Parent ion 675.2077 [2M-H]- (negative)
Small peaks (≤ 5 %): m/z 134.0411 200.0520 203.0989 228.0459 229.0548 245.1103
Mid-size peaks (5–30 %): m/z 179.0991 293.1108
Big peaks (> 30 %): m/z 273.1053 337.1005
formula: C16H16F2N2O4
smiles: c1(C(CNC(=O)c2cc(C(=O)O)co2)N(C)C)c(F)cccc1F
instrument: Bruker timsTOF Pro 2
collision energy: 20/40/60 eV combined
ccs: 255.1
